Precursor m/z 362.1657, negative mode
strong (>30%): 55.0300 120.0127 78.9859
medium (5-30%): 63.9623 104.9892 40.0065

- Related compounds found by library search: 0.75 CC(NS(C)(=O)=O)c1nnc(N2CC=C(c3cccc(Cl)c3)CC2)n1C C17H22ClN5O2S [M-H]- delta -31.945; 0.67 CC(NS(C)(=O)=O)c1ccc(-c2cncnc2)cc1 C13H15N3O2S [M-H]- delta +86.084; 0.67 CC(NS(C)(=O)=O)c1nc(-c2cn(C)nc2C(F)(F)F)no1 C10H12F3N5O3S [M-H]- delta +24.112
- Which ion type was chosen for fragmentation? [M-H]-
- Formulas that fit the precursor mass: C17H25N5O2S (+0.2 ppm), C15H19F2N9 (-0.5 ppm), C14H26FN5O3S (-2.9 ppm), C19H26ClN3O2 (+4.5 ppm); 28 CHNOPSFCl formulas within 5 ppm
- Which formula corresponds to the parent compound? C17H25N5O2S
- What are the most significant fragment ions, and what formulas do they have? 120.0127 C3H6NO2S-, 78.9859 CH3O2S-, 63.9623 O2S-
- Detected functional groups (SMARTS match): sulfonamide, benzene ring, pyrrolidine
- Best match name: N-(1-{4-methyl-5-[3-(4-methylphenyl)pyrrolidin-1-yl]-4H-1,2,4-triazol-3-yl}ethyl)methanesulfonamide
- Identify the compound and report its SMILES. c1cc(C)ccc1C1CCN(c2nnc(C(C)NS(C)(=O)=O)n2C)C1
- Instrument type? Orbitrap ID-X
- CE: NCE 60
